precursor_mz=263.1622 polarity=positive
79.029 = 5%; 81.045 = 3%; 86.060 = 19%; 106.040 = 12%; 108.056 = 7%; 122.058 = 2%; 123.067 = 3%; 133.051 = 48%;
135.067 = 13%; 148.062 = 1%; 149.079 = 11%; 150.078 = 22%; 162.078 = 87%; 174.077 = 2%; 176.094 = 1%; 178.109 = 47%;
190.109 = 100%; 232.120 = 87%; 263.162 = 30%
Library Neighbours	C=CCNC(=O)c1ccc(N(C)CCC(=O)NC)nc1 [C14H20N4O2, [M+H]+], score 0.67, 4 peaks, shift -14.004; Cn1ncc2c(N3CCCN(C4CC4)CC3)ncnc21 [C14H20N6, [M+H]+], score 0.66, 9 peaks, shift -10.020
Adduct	[M+H]+
Neutral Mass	262.1542
Formula	C12H18N6O
Neutral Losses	CH5N (methylamine) to 232.120
Smiles	CCN(CCC(=O)NC)c1ncnc2c1ncn2C
Instrument	Bruker timsTOF Pro 2
Collision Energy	stepped 20/40/60 eV
Ccs	156.9
